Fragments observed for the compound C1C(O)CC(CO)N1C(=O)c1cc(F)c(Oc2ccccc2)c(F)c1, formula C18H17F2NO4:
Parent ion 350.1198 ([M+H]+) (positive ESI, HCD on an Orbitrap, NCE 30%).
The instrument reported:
{"mz": [233.0410,100.0756,332.1093,82.0650,55.0542,72.0806],
 "rel": [999,562,106,106,27,25]}
